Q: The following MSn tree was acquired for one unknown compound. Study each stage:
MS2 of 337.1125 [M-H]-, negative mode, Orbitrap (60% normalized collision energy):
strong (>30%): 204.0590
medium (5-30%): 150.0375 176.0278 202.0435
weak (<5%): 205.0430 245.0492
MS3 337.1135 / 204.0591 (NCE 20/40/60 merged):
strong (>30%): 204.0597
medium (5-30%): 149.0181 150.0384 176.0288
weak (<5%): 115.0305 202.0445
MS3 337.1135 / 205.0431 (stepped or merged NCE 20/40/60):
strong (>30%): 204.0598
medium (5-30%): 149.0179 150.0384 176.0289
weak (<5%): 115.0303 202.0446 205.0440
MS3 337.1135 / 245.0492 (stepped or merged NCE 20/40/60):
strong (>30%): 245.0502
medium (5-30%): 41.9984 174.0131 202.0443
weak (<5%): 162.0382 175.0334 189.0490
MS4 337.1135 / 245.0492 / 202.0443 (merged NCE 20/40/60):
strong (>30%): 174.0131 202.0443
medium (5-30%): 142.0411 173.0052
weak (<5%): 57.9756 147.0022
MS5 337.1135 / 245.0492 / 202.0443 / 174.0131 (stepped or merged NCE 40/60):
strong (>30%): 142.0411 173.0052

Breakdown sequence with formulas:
C18H17N4OS-, minus C8H7NO gives C10H10N3S-
C18H17N4OS-, minus C7H8 gives C11H9N4OS-, minus CHNO gives C10H8N3S-, minus C2H4 gives C8H4N3S-
Question: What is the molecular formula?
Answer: C18H18N4OS
Question: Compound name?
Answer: 2-methyl-N'-(5,6,7,8-tetrahydro[1]benzothieno[2,3-d]pyrimidin-4-yl)benzohydrazide
Question: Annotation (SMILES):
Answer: Cc1ccccc1C(=O)NNc1ncnc2sc3c(c12)CCCC3
